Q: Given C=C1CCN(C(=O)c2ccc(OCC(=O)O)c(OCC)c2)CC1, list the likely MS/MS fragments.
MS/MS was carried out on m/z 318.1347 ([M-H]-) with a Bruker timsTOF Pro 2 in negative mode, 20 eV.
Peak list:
M/Z:
231.0905; 232.0982; 260.1295; 318.1350
Rel. Int.:
9; 9; 100; 2
CCS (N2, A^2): 184.6
